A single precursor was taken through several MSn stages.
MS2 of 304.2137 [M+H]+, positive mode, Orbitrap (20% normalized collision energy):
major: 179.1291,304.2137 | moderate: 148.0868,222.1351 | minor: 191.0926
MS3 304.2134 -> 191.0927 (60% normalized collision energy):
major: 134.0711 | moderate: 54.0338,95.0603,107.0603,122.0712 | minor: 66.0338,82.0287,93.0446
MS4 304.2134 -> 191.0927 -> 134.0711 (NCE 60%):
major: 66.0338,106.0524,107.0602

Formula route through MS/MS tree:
C16H26N5O+ -(C7H15N)-> C9H11N4O+ -(C2H3NO)-> C7H8N3+
Q: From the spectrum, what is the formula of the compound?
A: C16H25N5O
Q: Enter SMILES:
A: c1(C)ccc(N2CC(N(C)C(=O)NC3CCCCC3)C2)nn1
Q: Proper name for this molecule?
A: 1-cyclohexyl-3-methyl-3-[1-(6-methylpyridazin-3-yl)azetidin-3-yl]urea
